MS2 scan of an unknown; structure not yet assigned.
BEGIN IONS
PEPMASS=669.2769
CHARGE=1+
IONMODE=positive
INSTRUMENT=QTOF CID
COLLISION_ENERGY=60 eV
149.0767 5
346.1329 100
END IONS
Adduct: [2M+Na]+
Formula: C19H18FN3O
Smiles: c1cc(NC(=O)N2CCCC2c2ccc(F)cc2)cc2cc[nH]c12
